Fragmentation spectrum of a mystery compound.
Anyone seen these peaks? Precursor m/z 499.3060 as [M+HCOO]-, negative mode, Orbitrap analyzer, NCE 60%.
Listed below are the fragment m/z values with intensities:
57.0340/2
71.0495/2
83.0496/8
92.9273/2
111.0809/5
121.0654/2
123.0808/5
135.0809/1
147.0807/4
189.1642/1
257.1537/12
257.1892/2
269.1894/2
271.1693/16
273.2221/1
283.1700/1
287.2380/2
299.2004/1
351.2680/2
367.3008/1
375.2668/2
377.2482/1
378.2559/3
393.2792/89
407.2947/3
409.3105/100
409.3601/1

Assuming [M+HCOO]-, what neutral mass results? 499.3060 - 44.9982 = 454.3078 Da.
At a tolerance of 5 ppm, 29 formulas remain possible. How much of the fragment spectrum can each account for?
C29H42O4 -1.1 ppm, 99%
C30H43FS +1.9 ppm, 99%
C22H39FN6O3 +2.3 ppm, 99%
Tie-break: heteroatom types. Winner C29H42O4 (-1.1 ppm, RDBE 9); runner-up C30H43FS needs more element kinds.
My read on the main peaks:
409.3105 C28H41O2-, loss of C2H2O4
393.2792 C27H37O2-, loss of C3H6O4
271.1693 C18H23O2-, loss of C12H20O4
257.1537 C17H21O2-, loss of C13H22O4
123.0808 C8H11O-, loss of C22H32O5
111.0809 C7H11O-, loss of C23H32O5
83.0496 C5H7O-, loss of C25H36O5
Pretty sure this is Antcin A, C29H42O4, SMILES C=C(CCC(C)C1CCC2C3=C(C(=O)CC21C)C1(C)CCC(=O)C(C)C1CC3)C(C)C(=O)O.
